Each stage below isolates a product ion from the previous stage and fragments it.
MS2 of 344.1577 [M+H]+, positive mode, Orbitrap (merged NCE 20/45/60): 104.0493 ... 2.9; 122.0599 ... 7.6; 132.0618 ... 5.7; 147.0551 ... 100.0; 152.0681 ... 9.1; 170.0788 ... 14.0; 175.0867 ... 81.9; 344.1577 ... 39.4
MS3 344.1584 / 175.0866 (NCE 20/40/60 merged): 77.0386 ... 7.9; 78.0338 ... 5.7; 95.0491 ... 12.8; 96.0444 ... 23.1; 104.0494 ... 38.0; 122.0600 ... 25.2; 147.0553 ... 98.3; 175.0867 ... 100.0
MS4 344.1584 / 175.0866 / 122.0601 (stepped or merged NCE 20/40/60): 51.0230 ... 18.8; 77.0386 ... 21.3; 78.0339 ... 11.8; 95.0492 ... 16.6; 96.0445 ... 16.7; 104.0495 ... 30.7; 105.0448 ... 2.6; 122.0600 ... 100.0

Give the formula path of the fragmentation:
C16H21F3N3O2+, minus C6H10F3NO gives C10H11N2O+, minus C3H3N gives C7H8NO+
MolecularFormula: C16H20F3N3O2. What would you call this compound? N-(5-cyclobutylpyridin-2-yl)-4-hydroxy-4-(trifluoromethyl)piperidine-1-carboxamide. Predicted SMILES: O=C(Nc1ccc(C2CCC2)cn1)N1CCC(O)(C(F)(F)F)CC1.
